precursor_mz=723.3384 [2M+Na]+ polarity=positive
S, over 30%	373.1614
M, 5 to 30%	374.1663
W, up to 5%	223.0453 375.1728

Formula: C20H22N4O2
Instrument: Bruker timsTOF Pro 2
Collision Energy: 40 eV
Ccs: 252.5
